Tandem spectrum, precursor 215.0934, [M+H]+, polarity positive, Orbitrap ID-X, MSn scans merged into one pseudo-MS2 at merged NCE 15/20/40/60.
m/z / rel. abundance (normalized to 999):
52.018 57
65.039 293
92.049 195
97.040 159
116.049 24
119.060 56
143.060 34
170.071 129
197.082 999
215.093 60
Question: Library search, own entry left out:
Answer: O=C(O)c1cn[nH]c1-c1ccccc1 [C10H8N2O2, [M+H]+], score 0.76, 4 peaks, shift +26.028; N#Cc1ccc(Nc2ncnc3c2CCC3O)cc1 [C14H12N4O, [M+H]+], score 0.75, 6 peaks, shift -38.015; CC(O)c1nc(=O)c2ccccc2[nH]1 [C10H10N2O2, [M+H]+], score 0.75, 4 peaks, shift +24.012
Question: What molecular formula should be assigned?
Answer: C11H10N4O
Question: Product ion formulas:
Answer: 197.082 C11H9N4+; 170.071 C10H8N3+; 119.060 C7H7N2+; 92.049 C6H6N+
Question: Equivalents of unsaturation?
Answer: 9
Question: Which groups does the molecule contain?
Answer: amide; aniline nitrogen; benzene ring
Question: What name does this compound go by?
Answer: BG45
Question: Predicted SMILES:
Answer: c1(NC(=O)c2cnccn2)ccccc1N
